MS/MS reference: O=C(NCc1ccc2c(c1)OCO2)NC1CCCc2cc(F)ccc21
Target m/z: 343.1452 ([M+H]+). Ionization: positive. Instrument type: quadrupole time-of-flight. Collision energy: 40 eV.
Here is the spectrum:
109.045 15 C7H6F+
134.053 2 C9H7F+
135.044 56 C8H7O2+
147.061 3 C10H8F+
149.077 100 C10H10F+
